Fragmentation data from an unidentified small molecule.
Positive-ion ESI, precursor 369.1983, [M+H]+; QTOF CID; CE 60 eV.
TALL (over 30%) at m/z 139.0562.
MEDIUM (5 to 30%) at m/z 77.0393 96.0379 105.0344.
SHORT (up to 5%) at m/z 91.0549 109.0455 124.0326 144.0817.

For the [M+H]+ case the neutral comes to 369.1983 - 1.0073 = 368.1910 Da.
Elemental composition C22H25FN2O2 (+2.8 ppm, RDBE 11), picked from 51 formulas within 10 ppm.
Explained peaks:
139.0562 C8H8FO+, loss of C14H18N2O
124.0326 C7H5FO+, loss of C15H21N2O
109.0455 C7H6F+, loss of C15H20N2O2; fluorobenzyl
96.0379 C6H5F+, loss of C16H21N2O2
Annotated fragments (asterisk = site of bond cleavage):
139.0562 *Cc1ccc(OC)c(F)c1
124.0326 *c1ccc(OC)c(F)c1
109.0455 *Cc1ccc(*)c(F)c1
96.0379 *c1ccc(*)c(F)c1
Output: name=1-(2-{1-[(3-fluoro-4-methoxyphenyl)methyl]-2,3-dihydro-1H-indol-3-yl}ethyl)pyrrolidin-2-one; formula=C22H25FN2O2; smiles=COc1ccc(CN2CC(CCN3CCCC3=O)c3ccccc32)cc1F
